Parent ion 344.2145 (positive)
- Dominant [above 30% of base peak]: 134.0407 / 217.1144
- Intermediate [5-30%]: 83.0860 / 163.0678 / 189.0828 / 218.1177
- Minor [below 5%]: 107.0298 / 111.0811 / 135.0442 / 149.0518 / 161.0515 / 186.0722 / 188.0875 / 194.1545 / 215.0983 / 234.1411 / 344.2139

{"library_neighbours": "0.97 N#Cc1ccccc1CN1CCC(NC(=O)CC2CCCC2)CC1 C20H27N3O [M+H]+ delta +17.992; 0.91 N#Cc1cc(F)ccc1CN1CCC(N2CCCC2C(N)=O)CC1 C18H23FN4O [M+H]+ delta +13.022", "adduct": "[M+H]+", "neutral_mass": "343.2060", "formula": "C20H26FN3O", "precursor_ion": "C20H27FN3O+", "smiles": "N#Cc1cc(F)ccc1CN1CCC(NC(=O)CC2CCCC2)CC1", "name": "N-{1-[(2-cyano-4-fluorophenyl)methyl]piperidin-4-yl}-2-cyclopentylacetamide", "instrument": "Bruker timsTOF Pro 2", "collision_energy": "40 eV"}
